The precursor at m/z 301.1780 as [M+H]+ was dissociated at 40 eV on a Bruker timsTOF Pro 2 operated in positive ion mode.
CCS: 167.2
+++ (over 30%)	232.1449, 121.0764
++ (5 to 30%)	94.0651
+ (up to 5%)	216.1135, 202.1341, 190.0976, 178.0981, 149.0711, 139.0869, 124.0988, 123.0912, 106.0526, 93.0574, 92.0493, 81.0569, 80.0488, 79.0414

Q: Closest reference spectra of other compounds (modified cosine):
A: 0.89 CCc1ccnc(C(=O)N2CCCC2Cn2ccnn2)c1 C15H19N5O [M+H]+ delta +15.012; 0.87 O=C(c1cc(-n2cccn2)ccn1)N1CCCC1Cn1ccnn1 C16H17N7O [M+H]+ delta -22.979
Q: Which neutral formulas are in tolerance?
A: C12H21FN6O2 (-0.9 ppm), C7H22ClFN10 (+1.9 ppm), C15H20N6O (+2.9 ppm), C12H24N6OS (-8.4 ppm), C16H25FO4 (-9.9 ppm); 22 CHNOPSFCl formulas within 10 ppm
Q: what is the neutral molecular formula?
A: C15H20N6O
Q: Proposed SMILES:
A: CN(C)c1ccnc(C(=O)N2CCCC2Cn2ccnn2)c1
